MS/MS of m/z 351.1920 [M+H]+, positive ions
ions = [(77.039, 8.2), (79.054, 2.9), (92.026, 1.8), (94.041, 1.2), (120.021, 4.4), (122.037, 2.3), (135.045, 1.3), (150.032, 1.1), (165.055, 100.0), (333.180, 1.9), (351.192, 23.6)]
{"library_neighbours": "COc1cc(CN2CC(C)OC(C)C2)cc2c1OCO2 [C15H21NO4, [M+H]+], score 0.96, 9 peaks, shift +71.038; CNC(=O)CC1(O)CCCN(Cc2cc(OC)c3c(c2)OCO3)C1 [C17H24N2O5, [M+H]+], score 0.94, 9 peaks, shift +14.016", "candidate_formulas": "C18H26N2O5 (+1.6 ppm), C15H27FN2O6 (-1.7 ppm), C13H26F4N2O4 (+5.3 ppm), C8H25ClF2N10O (-6.3 ppm), C18H29ClF2O2 (+6.6 ppm); 44 CHNOPSFCl formulas within 10 ppm", "formula": "C18H26N2O5", "fragments": "165.055 C9H9O3+; 120.021 C7H4O2+; 77.039 C6H5+", "groups": "amide, alcohol, methoxy, tertiary amine, benzene ring, piperidine", "smiles": "COc1cc(CN2CCCC(O)(CC(=O)N(C)C)C2)cc2c1OCO2", "instrument": "Bruker timsTOF Pro 2", "collision_energy": "20/40/60 eV combined", "ccs": "184.3"}
